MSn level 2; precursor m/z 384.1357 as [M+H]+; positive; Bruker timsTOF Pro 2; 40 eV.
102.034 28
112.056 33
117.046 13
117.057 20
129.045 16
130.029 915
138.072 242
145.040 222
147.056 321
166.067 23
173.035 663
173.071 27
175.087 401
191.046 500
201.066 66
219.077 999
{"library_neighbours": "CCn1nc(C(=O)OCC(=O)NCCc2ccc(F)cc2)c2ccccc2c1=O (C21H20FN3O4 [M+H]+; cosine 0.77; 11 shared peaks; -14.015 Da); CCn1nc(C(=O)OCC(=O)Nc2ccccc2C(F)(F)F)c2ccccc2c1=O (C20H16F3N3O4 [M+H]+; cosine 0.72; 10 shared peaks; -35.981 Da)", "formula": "C20H18FN3O4", "fragments": "173.035 C9H5N2O2+, 147.056 C8H7N2O+, 130.029 C8H4NO+", "smiles": "CCn1nc(C(=O)OC(C)C(=O)Nc2ccccc2F)c2ccccc2c1=O"}
